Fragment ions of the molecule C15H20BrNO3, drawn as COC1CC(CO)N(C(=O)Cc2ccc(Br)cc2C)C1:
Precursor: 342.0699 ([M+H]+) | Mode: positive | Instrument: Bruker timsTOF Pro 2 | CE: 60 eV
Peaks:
mz,intensity
182.981,100
104.063,44
103.055,14
78.048,11
82.066,9
100.076,4
114.092,3
77.039,3
80.051,2
